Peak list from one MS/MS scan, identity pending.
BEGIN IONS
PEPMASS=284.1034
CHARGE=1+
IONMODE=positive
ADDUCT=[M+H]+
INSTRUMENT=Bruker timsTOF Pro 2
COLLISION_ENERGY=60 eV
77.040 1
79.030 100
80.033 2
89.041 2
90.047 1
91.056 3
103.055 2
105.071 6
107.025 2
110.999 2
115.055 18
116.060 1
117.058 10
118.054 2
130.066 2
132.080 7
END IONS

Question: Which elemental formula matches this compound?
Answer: C15H13N3O3
Question: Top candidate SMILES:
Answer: O=C(O)C1c2ccccc2CCN1C(=O)c1cnccn1
Question: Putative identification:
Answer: 2-(pyrazine-2-carbonyl)-1,2,3,4-tetrahydroisoquinoline-1-carboxylic acid
